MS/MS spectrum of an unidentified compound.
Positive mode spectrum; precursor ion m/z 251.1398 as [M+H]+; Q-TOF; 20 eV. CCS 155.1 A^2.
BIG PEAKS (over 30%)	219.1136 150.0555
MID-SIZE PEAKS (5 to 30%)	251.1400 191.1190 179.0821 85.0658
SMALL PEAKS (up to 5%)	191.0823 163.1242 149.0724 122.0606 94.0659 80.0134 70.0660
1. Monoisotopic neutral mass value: 250.1317
2. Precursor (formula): C13H19N2O3+
3. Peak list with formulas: 219.1136 C12H15N2O2+; 191.1190 C11H15N2O+; 179.0821 C9H11N2O2+; 150.0555 C8H8NO2+; 85.0658 C5H9O+
4. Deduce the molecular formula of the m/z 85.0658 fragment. C5H9O+
5. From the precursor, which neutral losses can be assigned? CH4O (methanol) to 219.1136
6. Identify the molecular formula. C13H18N2O3
7. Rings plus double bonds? 6
8. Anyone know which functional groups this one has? amide; methoxy
9. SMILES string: COCC1CCN1C(=O)c1onc2c1CCCC2
10. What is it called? 3-[2-(methoxymethyl)azetidine-1-carbonyl]-4,5,6,7-tetrahydro-2,1-benzoxazole
